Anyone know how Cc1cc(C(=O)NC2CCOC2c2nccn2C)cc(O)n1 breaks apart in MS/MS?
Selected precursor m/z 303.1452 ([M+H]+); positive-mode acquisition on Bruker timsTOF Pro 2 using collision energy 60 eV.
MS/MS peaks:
moz=80.0502; relInt=39; label=C5H6N+ | moz=83.0612; relInt=36; label=C4H7N2+ | moz=95.0611; relInt=47; label=C5H7N2+ | moz=108.0451; relInt=87; label=C6H6NO+ | moz=121.0768; relInt=51; label=C7H9N2+ | moz=123.0922; relInt=48; label=C7H11N2+ | moz=133.0709; relInt=42 | moz=148.0874; relInt=100; label=C8H10N3+
Ion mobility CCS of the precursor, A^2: 176.4
